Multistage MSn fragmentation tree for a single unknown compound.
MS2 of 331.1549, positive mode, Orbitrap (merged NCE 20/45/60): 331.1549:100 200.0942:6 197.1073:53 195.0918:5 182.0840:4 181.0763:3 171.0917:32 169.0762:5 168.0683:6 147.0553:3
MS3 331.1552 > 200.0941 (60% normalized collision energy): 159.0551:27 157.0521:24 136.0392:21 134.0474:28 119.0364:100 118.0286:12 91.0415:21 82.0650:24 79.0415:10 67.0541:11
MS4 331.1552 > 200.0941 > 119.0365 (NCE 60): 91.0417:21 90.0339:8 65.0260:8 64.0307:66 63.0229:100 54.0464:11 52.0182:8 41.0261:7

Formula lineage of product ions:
C20H19N4O+ -(C8H7N2)-> C12H12N2O+ -(C5H7N)-> C7H5NO+
1. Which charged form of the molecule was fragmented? [M+H]+
2. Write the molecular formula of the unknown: C20H18N4O
3. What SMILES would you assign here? c12ccnc(N3CCC(c4ccc5cccnc5n4)CC3)c1cco2
